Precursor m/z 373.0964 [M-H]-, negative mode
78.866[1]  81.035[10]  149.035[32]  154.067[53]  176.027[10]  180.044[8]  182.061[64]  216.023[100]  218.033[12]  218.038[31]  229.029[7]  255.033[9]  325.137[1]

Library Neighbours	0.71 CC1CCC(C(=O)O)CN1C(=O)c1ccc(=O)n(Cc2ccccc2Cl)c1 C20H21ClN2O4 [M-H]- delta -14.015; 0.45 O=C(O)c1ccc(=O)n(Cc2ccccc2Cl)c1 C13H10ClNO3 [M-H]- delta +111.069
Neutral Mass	374.1033
Formula	C19H19ClN2O4
Fragments	255.033 C14H8ClN2O-, 218.038 C12H9ClNO-, 218.033 C10H6N2O4-, 216.023 C12H7ClNO-, 182.061 C12H8NO-, 154.067 C11H8N-, 149.035 C7H5N2O2-, 81.035 C5H5O-
Groups	carboxylic acid; amide; benzene ring; pyridine; pyrrolidine; aryl chloride
Name	1-{1-[(2-chlorophenyl)methyl]-6-oxo-1,6-dihydropyridine-3-carbonyl}-3-methylpyrrolidine-3-carboxylic acid
Smiles	CC1(C(=O)O)CCN(C(=O)c2ccc(=O)n(Cc3ccccc3Cl)c2)C1
Instrument	Bruker timsTOF Pro 2
Collision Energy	60 eV
Ccs	184.9
